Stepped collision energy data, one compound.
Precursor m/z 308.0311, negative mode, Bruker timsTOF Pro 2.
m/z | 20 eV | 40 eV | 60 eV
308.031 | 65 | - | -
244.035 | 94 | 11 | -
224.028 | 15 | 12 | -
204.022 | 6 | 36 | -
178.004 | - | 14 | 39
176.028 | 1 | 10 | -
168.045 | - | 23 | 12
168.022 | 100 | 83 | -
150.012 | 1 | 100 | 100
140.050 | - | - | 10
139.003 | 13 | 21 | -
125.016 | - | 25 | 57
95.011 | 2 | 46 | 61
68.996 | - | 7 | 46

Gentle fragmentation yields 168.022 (C8H7ClNO-) as the main ion, while stronger fragmentation makes 150.012 (C8H5ClN-) the main ion.
1. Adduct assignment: [M-H]-
2. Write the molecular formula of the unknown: C12H11ClF3NO3
3. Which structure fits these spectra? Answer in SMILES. Cc1cc(Cl)ccc1C(=O)NC(CC(=O)O)C(F)(F)F
